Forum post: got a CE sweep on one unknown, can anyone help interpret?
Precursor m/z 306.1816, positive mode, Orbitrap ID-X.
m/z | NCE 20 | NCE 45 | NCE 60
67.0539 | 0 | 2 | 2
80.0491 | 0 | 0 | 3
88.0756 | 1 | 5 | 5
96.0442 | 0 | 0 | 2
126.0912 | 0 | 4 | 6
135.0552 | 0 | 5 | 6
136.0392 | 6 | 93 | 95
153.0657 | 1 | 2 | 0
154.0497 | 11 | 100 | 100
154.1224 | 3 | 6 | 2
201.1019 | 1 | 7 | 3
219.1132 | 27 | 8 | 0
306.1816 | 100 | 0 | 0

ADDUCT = [M+H]+
FRAGMENTS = 219.1132 C12H15N2O2+; 136.0392 C7H6NO2+
FORMULA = C16H23N3O3
NAME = 1-methyl-N-{[1-(morpholin-4-yl)cyclobutyl]methyl}-2-oxo-1,2-dihydropyridine-3-carboxamide
SMILES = Cn1cccc(C(=O)NCC2(N3CCOCC3)CCC2)c1=O
